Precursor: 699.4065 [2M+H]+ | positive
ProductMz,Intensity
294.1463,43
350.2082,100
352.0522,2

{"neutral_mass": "349.2002", "formula": "C18H27N3O4", "smiles": "CCOc1ccc(C(=O)N2CC(C)C(NC(=O)OC(C)(C)C)C2)cn1", "instrument": "Bruker timsTOF Pro 2", "collision_energy": "20 eV", "ccs": "266.6"}
